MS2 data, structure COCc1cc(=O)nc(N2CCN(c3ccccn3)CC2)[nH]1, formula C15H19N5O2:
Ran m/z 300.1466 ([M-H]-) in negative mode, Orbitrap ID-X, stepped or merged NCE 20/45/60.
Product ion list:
| ProductMz | Height | label |
| :-: | :-: | :-: |
| 300.1467 | 100 | C15H18N5O2- |
| 231.0879 | 3 |  |
| 206.0925 | 10 | C10H12N3O2- |
| 180.0770 | 29 | C8H10N3O2- |
| 118.0407 | 3 | C6H4N3- |
| 93.0452 | 80 | C5H5N2- |
| 67.0296 | 21 | C3H3N2- |
